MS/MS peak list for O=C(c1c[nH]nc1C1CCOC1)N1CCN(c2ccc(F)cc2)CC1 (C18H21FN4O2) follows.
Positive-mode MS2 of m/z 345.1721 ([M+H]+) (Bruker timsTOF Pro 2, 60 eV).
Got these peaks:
strong (>30%): 92.0495 [C6H6N+] 138.0715 [C8H9FN+] 119.0606 [C7H7N2+] 109.0403
medium (5-30%): 81.0447 [C4H5N2+] 136.0560 [C8H7FN+] 147.0556 [C8H7N2O+] 109.0762 [C6H9N2+] 137.0705 [C7H9N2O+] 181.1130 [C10H14FN2+] 65.0389 80.0500 [C5H6N+]
CCS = 175.0
